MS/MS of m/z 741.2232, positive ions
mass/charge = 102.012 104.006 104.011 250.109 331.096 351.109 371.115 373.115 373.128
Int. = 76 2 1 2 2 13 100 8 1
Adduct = [2M+H]+
Formula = C16H17F3N4OS
Fragments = 371.115 C16H18F3N4OS+; 102.012 C2H4N3S+
Smiles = O=C(NCC1(c2cccc(C(F)(F)F)c2)CCCC1)Nc1nncs1
Name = 1-(1,3,4-thiadiazol-2-yl)-3-({1-[3-(trifluoromethyl)phenyl]cyclopentyl}methyl)urea
Instrument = Bruker timsTOF Pro 2
Collision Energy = 40 eV
Ccs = 252.2
